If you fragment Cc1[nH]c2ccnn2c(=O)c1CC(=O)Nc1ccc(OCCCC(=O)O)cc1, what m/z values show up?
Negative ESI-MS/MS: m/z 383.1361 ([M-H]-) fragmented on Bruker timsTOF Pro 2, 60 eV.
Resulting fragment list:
strong (>30%): 107.0379 160.0519 [C8H6N3O-]
medium (5-30%): 108.0209 134.0239 [C7H4NO2-] 161.0596 [C10H9O2-] 188.0470 [C9H6N3O2-]
weak (<5%): 82.0412 90.0347 [C6H4N-] 106.0293 [C6H4NO-] 106.0411 [C5H4N3-] 106.0654 [C7H8N-] 117.0450 131.0367 148.0515 [C7H6N3O-] 187.0386 [C11H7O3-]
CCS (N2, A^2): 182.6
